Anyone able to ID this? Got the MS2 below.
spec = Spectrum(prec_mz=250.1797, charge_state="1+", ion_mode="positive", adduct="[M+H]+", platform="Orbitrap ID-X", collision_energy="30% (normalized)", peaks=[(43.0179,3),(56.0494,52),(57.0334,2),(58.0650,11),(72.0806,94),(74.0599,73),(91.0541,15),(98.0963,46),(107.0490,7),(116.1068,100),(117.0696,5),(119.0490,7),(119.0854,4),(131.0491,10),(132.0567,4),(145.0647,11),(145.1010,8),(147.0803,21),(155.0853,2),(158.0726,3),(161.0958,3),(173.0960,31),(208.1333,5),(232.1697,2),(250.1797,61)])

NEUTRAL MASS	249.1729
PRECURSOR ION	C15H24NO2+
FRAGMENTS	173.0960 C12H13O+; 147.0803 C10H11O+; 116.1068 C6H14NO+; 98.0963 C6H12N+; 91.0541 C7H7+; 74.0599 C3H8NO+; 72.0806 C4H10N+; 56.0494 C3H6N+
DIAGNOSTIC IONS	91.0541 = benzyl/tropylium
FORMULA	C15H23NO2
RDBE	5
CLASS	Benzenoids / Phenol ethers
GROUPS	alcohol; secondary amine; benzene ring
NAME	Alprenolol
SMILES	C(C=C)c1ccccc1OCC(O)CNC(C)C
